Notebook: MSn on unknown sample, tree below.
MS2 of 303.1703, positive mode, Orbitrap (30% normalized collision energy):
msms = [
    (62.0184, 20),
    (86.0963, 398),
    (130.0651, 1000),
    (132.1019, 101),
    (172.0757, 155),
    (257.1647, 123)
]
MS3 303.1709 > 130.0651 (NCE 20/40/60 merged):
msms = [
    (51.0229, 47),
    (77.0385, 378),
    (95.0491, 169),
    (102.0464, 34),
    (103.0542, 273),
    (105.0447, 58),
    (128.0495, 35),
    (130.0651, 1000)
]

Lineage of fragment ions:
C17H23N2O3+ -(C8H15NO3)-> C9H8N+
- The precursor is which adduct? [M+H]+
- Anyone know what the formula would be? C17H22N2O3
- Structure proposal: CC(C)CC(NC(=O)CCn1ccc2ccccc21)C(=O)O
